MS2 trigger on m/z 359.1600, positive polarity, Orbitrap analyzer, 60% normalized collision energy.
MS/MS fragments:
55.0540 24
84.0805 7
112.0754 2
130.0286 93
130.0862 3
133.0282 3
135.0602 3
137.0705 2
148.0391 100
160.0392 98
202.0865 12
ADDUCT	[M+H]+
NEUTRAL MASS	358.1529
PRECURSOR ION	C19H23N2O5+
FRAGMENTS	160.0392 C9H6NO2+, 148.0391 C8H6NO2+, 130.0286 C8H4NO+
FORMULA	C19H22N2O5
RDBE	10
GROUPS	carboxylic acid, amide, imide, benzene ring, pyrrolidine
SMILES	C1N(C(=O)C(C(C)C)N2C(=O)c3ccccc3C2=O)CCC1(C)C(=O)O
